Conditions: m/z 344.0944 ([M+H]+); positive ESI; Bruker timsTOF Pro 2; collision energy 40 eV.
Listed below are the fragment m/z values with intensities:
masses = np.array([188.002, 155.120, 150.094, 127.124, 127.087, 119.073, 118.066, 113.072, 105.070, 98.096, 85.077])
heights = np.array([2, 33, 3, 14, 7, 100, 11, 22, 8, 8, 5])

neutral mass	343.0854
fragments	155.120 C8H15N2O+, 119.073 C8H9N+, 113.072 C5H9N2O+
formula	C15H19Cl2N3O2
smiles	C1(N(CCC)CC(=O)Nc2cc(Cl)ccc2Cl)CCNC1=O
